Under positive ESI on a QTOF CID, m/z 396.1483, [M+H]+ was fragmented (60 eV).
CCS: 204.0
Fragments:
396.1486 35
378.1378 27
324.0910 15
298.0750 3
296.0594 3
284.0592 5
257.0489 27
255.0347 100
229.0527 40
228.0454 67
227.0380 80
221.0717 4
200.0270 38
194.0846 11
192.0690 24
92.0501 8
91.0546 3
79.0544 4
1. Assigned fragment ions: 378.1378 C22H21ClN3O+; 324.0910 C18H15ClN3O+; 257.0489 C14H10ClN2O+; 229.0527 C13H10ClN2+; 227.0380 C13H8ClN2+; 194.0846 C13H10N2+; 192.0690 C13H8N2+; 92.0501 C6H6N+
2. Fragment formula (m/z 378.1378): C22H21ClN3O+
3. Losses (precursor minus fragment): H2O (water) to 378.1378
4. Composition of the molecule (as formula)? C22H22ClN3O2
5. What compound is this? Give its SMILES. O=C(c1ccc2ncn(-c3ccc(Cl)cc3)c2c1)N1CC2CCC(O)CC2C1
